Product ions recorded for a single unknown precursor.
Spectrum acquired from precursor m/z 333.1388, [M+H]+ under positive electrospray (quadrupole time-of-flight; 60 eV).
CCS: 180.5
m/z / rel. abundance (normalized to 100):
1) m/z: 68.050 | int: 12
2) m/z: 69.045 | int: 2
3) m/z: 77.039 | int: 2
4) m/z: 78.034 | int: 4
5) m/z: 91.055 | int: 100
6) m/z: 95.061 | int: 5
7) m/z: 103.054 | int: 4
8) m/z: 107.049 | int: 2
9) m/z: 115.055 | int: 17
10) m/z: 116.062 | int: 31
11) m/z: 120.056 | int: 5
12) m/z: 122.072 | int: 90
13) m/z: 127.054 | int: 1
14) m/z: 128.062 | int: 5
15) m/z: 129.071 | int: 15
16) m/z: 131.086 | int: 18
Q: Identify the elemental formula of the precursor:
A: C16H21N4O2S+
Q: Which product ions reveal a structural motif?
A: 91.055 = benzyl/tropylium
Q: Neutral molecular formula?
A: C16H20N4O2S
Q: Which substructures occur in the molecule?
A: sulfonamide, benzene ring
Q: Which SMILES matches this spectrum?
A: O=S(=O)(NC1CCCn2ncnc21)c1ccc2c(c1)CCCC2
